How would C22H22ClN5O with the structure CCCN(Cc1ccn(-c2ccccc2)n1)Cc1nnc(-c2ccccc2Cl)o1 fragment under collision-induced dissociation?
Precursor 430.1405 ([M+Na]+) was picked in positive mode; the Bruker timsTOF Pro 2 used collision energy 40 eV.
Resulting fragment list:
#m/e Abund assignment
430.142 0.08 C22H22ClN5NaO+
319.061 0.03
318.052 0.03 C15H10ClN5Na+
318.044 0.02
285.046 0.04
228.155 0.15
228.147 0.27
157.076 1.00 C10H9N2+
